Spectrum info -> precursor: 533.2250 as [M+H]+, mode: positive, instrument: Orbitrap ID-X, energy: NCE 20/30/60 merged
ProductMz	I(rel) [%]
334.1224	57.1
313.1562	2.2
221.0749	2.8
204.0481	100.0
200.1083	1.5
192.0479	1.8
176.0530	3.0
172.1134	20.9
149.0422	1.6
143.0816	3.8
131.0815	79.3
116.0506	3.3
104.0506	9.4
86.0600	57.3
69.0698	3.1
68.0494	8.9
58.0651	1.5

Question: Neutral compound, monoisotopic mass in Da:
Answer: 532.2156
Question: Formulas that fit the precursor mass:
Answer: C24H38FN2O6PS (+0.9 ppm), C24H27F3N8O3 (+3.6 ppm), C26H33FN4O5S (+4.0 ppm), C23H41Cl2F2N2O3P (-4.3 ppm); 207 CHNOPSFCl formulas within 5 ppm
Question: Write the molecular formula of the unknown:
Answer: C26H33FN4O5S
Question: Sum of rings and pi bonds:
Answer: 12
Question: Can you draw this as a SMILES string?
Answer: Cc1ncsc1-c1ccc(CNC(=O)C2CC(O)CN2C(=O)C(NC(=O)C2(F)CC2)C(C)(C)C)c(O)c1
